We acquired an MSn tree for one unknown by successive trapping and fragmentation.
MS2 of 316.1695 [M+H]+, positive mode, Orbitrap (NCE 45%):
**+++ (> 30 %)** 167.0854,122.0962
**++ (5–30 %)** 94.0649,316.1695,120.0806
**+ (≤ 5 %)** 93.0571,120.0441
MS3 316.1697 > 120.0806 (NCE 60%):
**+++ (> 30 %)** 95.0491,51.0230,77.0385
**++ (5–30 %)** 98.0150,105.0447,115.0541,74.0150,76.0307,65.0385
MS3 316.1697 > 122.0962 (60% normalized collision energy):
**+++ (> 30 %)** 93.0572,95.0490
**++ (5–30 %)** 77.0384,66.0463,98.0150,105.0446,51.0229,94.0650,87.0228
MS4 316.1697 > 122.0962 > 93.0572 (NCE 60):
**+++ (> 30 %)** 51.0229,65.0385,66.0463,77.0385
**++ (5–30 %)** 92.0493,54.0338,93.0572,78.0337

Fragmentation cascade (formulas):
C22H22NO+ -(C14H12O)-> C8H10N+
C22H22NO+ -(C14H10O)-> C8H12N+ -(C2H5)-> C6H7N+
{"formula": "C22H21NO", "smiles": "CCN(C(=O)Cc1ccc(-c2ccccc2)cc1)c1ccccc1"}
